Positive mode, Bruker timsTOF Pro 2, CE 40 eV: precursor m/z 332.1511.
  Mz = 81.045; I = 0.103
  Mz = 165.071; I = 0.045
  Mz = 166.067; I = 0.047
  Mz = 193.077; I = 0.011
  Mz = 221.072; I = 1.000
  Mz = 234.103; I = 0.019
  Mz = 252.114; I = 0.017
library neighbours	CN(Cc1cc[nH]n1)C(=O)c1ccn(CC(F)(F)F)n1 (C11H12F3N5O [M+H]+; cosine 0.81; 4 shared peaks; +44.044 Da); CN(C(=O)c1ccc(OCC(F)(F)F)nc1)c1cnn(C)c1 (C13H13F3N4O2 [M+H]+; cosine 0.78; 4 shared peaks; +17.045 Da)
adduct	[M+H]+
formula	C19H17N5O
rdbe	14
smiles	CN(Cc1c[nH]cn1)C(=O)c1cc(-c2ccc3ccccc3c2)[nH]n1
name	N-[(1H-imidazol-4-yl)methyl]-N-methyl-5-(naphthalen-2-yl)-1H-pyrazole-3-carboxamide
